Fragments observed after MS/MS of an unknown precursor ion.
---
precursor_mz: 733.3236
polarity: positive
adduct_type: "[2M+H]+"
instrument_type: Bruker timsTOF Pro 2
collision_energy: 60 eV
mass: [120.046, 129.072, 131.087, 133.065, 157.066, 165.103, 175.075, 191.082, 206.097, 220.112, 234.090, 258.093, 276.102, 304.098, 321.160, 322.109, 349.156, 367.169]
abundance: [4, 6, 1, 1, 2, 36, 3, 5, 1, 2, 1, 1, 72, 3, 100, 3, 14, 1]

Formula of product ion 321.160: C20H21N2O2+
State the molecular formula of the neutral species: C21H22N2O4
Sum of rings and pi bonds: 12
Which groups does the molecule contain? carboxylic acid; amide; benzene ring
Structure, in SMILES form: CN(C)C(=O)c1cccc(NC(=O)CC2(C(=O)O)Cc3ccccc3C2)c1
